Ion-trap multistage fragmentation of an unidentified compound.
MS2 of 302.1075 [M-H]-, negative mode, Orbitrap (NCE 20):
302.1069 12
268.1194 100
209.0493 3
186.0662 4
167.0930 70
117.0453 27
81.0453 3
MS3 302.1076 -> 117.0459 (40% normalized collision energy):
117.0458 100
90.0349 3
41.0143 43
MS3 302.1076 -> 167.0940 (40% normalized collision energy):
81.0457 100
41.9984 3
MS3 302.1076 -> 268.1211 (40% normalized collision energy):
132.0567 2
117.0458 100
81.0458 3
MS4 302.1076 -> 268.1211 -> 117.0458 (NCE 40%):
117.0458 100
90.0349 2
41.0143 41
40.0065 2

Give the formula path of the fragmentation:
C14H16N5OS- -(C7H11N3OS)-> C7H5N2-
C14H16N5OS- -(C7H5NS)-> C7H11N4O-
C14H16N5OS- -(H2S)-> C14H14N5O- -(C7H9N3O)-> C7H5N2-
formula	C14H17N5OS
smiles	Cc1cnn(CCC(=O)NNC(=S)Nc2ccccc2)c1
name	2-[3-(4-methyl-1H-pyrazol-1-yl)propanoyl]-N-phenylhydrazinecarbothioamide
